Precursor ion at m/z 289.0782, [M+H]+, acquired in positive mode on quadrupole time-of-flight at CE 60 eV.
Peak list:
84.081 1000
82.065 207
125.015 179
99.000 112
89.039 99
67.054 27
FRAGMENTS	125.015 C7H6Cl+; 89.039 C7H5+; 84.081 C5H10N+; 82.065 C5H8N+
FORMULA	C12H17ClN2O2S
GROUPS	secondary amine; sulfonamide; benzene ring; piperidine; aryl chloride
SMILES	Cc1ccc(S(=O)(=O)NC2CCNCC2)c(Cl)c1
